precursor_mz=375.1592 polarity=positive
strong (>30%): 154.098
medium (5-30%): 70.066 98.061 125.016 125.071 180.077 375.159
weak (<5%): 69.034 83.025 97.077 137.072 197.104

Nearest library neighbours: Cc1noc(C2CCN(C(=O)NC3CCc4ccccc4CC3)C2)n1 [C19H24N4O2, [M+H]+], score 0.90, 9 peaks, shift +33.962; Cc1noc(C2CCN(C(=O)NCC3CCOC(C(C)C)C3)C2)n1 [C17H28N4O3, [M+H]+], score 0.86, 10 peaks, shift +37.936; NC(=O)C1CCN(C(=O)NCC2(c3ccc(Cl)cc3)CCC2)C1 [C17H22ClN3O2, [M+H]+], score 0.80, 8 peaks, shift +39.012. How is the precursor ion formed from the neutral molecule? [M+H]+. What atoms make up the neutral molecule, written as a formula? C19H23ClN4O2. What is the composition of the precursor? C19H24ClN4O2+. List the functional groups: urea, benzene ring, pyrrolidine, aryl chloride. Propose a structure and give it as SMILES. Cc1noc(C2CCN(C(=O)NC3CCC(c4ccc(Cl)cc4)C3)C2)n1. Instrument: Bruker timsTOF Pro 2. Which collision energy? 20/40/60 eV combined. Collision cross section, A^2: 196.8.
